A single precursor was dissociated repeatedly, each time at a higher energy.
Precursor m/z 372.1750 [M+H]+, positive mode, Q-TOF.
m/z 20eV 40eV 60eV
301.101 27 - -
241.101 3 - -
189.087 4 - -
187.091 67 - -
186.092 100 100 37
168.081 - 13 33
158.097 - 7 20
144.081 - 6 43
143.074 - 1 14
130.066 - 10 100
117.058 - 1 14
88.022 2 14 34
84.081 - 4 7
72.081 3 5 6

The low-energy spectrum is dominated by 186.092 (C12H12NO+), the high-energy spectrum by 130.066 (C9H8N+).
{"fragments": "301.101 C16H17N2O2S+; 187.091 C8H15N2OS+; 186.092 C12H12NO+; 168.081 C12H10N+; 158.097 C11H12N+; 144.081 C10H10N+; 143.074 C10H9N+; 130.066 C9H8N+", "formula": "C20H25N3O2S", "smiles": "C1(C(=O)N2CCCC2)CSCN1C(=O)CCCc1c[nH]c2ccccc12"}
